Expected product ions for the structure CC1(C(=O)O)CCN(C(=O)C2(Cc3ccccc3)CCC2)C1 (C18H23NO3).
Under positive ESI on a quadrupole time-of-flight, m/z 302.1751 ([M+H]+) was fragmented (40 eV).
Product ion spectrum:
91.0547	100
145.1023	10
117.0707	9
155.0940	5
211.1211	3
84.0815	2
